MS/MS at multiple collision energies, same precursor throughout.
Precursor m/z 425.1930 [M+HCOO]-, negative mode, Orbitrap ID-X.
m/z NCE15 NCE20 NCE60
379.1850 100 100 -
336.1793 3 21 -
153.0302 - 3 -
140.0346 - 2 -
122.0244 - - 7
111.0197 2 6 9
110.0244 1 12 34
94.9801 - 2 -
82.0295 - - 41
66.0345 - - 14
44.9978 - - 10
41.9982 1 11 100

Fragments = 110.0244 C5H4NO2-; 41.9982 CNO-
Formula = C19H28N2O6
Smiles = CC(C)=CCCC(C)=CCOCC1OC(n2ccc(=O)[nH]c2=O)C(O)C1O
Name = Simamycin
